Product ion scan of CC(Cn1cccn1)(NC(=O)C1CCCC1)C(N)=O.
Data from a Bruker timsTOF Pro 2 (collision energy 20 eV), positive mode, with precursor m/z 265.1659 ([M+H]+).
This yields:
strong (>30%): 124.0874 [C6H10N3+] 220.1447 [C12H18N3O+] 248.1397 [C13H18N3O2+]
medium (5-30%): 69.0704 [C5H9+] 97.0653 [C6H9O+] 152.1073 [C9H14NO+] 169.1088 [C7H13N4O+] 197.1290 [C10H17N2O2+]
weak (<5%): 136.1121 [C9H14N+] 247.1555 [C13H19N4O+]
